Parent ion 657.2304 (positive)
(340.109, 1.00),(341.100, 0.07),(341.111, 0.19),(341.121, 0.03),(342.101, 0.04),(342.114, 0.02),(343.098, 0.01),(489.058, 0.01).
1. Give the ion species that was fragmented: [2M+Na]+
2. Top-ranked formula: C16H19N3O2S
3. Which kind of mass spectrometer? Bruker timsTOF Pro 2
4. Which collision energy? 40 eV
5. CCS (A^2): 242.8
